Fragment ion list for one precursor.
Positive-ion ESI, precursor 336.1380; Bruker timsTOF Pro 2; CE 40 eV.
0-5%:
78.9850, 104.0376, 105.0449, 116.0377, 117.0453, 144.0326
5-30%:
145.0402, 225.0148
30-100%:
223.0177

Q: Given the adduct [M+H]+, what is the neutral mass? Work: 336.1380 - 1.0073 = 335.1307 Da.
Even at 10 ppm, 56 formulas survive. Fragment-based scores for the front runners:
C14H15F2N7O +0.3 ppm, 95%
C16H21N3O3S +1.1 ppm, 95%
C16H19ClFN5 -1.7 ppm, 95%
C13H19F2N3O5 +4.3 ppm, 95%
C14H18FN7S -6.3 ppm, 95%
C14H15F2N7O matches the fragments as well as C16H21N3O3S; still, the formula is C16H21N3O3S (+1.1 ppm, RDBE 8).
Assign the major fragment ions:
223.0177 C9H7N2O3S+, loss of C7H15N
145.0402 C8H5N2O+, loss of C8H17NO2S
144.0326 C8H4N2O+, loss of C8H18NO2S
The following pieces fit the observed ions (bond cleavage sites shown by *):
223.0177 *C(=O)c1nc(S(C)(=O)=O)n2ccccc12
145.0402 *C(=O)c1nc(*)n2ccccc12
144.0326 *C(=O)c1nc(*)n2ccccc12
Output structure CC(C)C1CCCN1C(=O)c1nc(S(C)(=O)=O)n2ccccc12, formula C16H21N3O3S.
